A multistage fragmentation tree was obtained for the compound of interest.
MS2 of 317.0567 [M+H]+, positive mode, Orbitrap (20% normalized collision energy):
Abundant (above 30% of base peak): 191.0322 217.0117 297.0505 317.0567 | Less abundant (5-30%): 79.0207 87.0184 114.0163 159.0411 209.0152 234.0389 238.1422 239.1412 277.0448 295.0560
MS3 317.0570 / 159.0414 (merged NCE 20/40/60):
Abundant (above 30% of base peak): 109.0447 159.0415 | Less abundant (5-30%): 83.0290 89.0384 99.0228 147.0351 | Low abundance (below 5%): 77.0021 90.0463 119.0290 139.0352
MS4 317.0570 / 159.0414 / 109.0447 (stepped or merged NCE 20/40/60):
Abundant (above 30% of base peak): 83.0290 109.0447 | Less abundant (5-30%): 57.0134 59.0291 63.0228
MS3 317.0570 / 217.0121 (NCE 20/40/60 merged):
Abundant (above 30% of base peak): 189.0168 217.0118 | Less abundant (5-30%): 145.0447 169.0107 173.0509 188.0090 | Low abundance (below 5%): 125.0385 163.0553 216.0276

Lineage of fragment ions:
C13H12F3N2O2S+, minus C5H6N2O2S gives C8H6F3+, minus CF2 gives C7H6F+
Q: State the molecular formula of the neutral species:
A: C13H11F3N2O2S
Q: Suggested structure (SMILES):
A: O=c1cc(CSCc2cccc(C(F)(F)F)c2)[nH]c(=O)[nH]1
